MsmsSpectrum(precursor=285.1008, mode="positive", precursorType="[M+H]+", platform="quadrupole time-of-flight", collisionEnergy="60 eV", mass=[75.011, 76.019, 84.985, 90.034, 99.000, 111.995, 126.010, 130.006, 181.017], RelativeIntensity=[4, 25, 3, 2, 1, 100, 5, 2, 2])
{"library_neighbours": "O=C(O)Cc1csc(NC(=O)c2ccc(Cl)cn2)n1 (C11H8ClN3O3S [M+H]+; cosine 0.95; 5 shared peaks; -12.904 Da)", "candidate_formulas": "C12H9FN8 (+0.4 ppm), C13H17ClN2O3 (+2.7 ppm), C12H22Cl2O3 (-3.8 ppm); 32 CHNOPSFCl formulas within 10 ppm", "formula": "C13H17ClN2O3", "precursor_ion": "C13H18ClN2O3+", "groups": "amide, methoxy, pyridine, pyrrolidine, aryl chloride", "smiles": "c1cc(Cl)cnc1C(=O)N1CC(OC)CC1COC", "name": "5-chloro-2-[(2S,4R)-4-methoxy-2-(methoxymethyl)pyrrolidine-1-carbonyl]pyridine"}
